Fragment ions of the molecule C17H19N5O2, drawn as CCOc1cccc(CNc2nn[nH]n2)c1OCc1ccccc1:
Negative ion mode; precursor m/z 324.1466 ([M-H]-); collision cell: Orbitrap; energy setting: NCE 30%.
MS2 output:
peak_list <- data.frame(productMz = c(42.0092, 83.0231, 84.0309, 96.0309, 121.0288, 131.0607, 150.0677, 161.0347, 164.0708, 187.0488, 188.0568, 189.0659, 216.0880, 281.1287, 324.1456),
  intensity = c(39, 18, 9, 9, 100, 15, 59, 9, 18, 3, 4, 4, 4, 9, 42))
